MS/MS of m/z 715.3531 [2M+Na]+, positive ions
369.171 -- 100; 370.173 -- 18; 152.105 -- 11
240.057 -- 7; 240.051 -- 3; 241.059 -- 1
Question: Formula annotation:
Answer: C18H23FN4O2
Question: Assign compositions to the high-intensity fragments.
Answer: 240.057 C13H7FN3O+
Question: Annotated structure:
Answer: Cc1cc(NC(=O)N2CCCC(C)(O)CC2)nn1-c1cccc(F)c1
Question: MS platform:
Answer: Bruker timsTOF Pro 2
Question: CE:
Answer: 60 eV
Question: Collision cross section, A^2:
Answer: 257.9
